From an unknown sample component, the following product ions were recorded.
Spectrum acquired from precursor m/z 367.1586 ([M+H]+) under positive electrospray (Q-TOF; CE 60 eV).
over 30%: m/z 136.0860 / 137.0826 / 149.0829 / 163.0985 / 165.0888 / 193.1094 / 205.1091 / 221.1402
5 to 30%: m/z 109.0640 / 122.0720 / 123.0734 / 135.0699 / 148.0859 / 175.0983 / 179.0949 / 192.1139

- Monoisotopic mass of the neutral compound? 366.1503
- Composition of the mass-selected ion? C17H21F2N4O3+
- For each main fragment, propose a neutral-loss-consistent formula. 221.1402 C11H17N4O+; 175.0983 C9H11N4+; 148.0859 C8H10N3+; 137.0826 C6H9N4+; 136.0860 C7H10N3+
- The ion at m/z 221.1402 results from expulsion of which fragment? C6H4F2O2
- From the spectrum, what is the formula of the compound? C17H20F2N4O3
- Predicted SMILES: OC(CNc1cc(N2CCOCC2)ncn1)COc1ccc(F)c(F)c1
